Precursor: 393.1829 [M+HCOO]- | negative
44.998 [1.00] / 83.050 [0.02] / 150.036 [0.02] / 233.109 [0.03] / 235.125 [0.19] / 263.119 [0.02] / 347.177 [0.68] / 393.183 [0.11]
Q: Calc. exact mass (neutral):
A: 348.1849
Q: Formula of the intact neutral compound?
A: C19H25FN2O3
Q: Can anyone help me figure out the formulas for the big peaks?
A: 347.177 C19H24FN2O3-, 235.125 C13H16FN2O-, 233.109 C13H14FN2O-
Q: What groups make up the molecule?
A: amide; alcohol; benzene ring; piperidine; aryl fluoride
Q: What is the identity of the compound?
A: N-[(4-fluorophenyl)methyl]-1-(1-hydroxycyclopentanecarbonyl)piperidine-4-carboxamide
Q: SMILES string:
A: O=C(NCc1ccc(F)cc1)C1CCN(C(=O)C2(O)CCCC2)CC1
Q: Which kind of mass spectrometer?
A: Orbitrap ID-X
Q: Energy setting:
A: NCE 15/20/60 merged
